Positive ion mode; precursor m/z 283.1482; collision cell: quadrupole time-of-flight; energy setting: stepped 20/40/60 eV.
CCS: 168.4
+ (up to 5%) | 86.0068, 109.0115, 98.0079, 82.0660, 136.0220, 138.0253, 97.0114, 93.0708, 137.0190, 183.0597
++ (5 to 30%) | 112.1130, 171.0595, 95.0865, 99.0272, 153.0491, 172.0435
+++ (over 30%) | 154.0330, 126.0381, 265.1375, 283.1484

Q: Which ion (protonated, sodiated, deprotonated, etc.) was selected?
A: [M+H]+
Q: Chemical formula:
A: C14H22N2O2S
Q: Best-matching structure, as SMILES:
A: CC(C)c1scnc1C(=O)NC(CO)C1CCCC1
